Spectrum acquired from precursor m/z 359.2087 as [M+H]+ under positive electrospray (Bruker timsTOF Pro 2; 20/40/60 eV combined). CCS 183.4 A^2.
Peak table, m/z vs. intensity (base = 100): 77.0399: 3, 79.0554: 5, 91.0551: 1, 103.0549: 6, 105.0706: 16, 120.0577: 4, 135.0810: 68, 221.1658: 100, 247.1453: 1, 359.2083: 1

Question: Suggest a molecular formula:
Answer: C19H26N4O3
Question: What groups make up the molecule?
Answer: methoxy; tertiary amine; urea; benzene ring; piperazine
Question: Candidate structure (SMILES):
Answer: COc1ccc(CCN2CCN(C(=O)NCc3cc(C)on3)CC2)cc1
Question: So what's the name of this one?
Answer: 4-[2-(4-methoxyphenyl)ethyl]-N-[(5-methyl-1,2-oxazol-3-yl)methyl]piperazine-1-carboxamide
